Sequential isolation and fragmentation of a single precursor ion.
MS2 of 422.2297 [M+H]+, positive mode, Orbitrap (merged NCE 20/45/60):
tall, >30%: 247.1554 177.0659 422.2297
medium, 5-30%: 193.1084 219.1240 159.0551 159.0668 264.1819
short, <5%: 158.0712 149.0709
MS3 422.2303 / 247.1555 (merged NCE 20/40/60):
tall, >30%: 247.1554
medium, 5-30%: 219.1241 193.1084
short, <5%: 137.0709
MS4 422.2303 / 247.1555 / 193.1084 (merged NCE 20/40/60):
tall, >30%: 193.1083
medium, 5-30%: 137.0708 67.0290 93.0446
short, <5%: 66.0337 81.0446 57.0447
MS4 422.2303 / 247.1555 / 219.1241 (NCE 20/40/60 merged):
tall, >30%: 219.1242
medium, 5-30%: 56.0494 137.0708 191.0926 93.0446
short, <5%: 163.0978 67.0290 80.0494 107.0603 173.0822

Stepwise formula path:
C22H28N7O2+, minus C9H9N3O gives C13H19N4O+, minus C4H6 gives C9H13N4O+
C22H28N7O2+, minus C9H9N3O gives C13H19N4O+, minus C2H4 gives C11H15N4O+
What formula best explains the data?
C22H27N7O2
Predicted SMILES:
Cc1nc2c(C(=O)NC3CCCN(c4cc(N5CCOCC5)ncn4)C3)cccc2[nH]1
